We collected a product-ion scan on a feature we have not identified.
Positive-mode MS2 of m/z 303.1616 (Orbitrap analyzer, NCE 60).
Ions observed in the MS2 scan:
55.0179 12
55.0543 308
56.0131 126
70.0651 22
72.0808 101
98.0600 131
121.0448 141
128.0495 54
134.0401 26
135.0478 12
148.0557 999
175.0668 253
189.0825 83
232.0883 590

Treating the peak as [M+H]+ leaves a neutral of 303.1616 - 1.0073 = 302.1543 Da.
Within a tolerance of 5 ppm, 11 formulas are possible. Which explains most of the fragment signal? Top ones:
C16H19FN4O +0.1 ppm, 100%
C8H21ClF2N8 -0.8 ppm, 36%
C18H23ClN2 -2.2 ppm, 38%
C13H20F2N4O2 -3.7 ppm, 30%
Peak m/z 175.0668 is consistent with C10H8FN2+, a subformula of C16H19FN4O but not of C18H23ClN2.
In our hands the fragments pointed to C16H19FN4O: +0.1 ppm, RDBE 9.
Here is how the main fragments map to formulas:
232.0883 C12H11FN3O+, loss of pyrrolidine (C4H9N)
175.0668 C10H8FN2+, loss of C6H12N2O
98.0600 C5H8NO+, loss of C11H12FN3
56.0131 C2H2NO+, loss of C14H18FN3
55.0543 C4H7+, loss of C12H13FN4O
Output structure Cc1nccn1-c1ccc(F)cc1CNC(=O)N1CCCC1, formula C16H19FN4O.
